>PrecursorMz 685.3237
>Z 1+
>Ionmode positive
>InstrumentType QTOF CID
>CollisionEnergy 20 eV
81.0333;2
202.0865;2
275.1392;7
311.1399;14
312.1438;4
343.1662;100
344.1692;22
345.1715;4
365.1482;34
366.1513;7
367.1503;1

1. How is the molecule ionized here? [2M+H]+
2. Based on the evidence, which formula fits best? C19H22N2O4
3. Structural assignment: COCc1ccccc1CNC(=O)C1CC(=O)N(Cc2ccco2)C1
